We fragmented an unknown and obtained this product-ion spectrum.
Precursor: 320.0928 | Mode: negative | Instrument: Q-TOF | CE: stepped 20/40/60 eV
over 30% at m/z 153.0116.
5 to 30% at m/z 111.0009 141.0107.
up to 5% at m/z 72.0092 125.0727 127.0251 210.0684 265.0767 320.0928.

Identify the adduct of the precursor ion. [M-H]-. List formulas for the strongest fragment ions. 153.0116 C8H6ClO-, 141.0107 C7H6ClO-, 111.0009 C6H4Cl-. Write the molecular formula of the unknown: C14H16ClN5O2. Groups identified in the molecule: amide, benzene ring, morpholine, aryl chloride. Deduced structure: C1C(c2cccc(Cl)c2)OCC(C)N1C(=O)Cn1cnnn1.
